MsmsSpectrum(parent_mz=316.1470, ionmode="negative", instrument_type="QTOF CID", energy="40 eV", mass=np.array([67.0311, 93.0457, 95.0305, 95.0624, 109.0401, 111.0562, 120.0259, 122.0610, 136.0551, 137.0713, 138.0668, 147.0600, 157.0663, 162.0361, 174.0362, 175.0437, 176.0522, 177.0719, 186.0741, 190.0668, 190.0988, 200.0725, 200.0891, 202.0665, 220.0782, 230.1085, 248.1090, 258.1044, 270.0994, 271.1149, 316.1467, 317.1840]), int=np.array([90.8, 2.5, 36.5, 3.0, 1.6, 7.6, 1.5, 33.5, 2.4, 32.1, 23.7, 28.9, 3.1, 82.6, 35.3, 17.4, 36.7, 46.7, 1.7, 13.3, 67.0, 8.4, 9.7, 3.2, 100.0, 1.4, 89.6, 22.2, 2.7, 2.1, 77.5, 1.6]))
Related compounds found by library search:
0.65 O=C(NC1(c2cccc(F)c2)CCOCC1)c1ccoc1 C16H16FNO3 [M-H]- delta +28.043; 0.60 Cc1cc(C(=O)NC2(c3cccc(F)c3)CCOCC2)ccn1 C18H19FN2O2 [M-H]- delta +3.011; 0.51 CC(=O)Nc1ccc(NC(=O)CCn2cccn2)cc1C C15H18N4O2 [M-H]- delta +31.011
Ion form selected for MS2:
[M-H]-
exact_mass_neutral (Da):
317.1540
Formula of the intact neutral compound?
C17H20FN3O2
Interpret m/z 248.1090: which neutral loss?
C3H4N2
Groups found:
amide, benzene ring, pyrazole, aryl fluoride
Any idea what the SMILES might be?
CC(C(=O)NC1(c2ccc(F)cc2)CCOCC1)n1cccn1
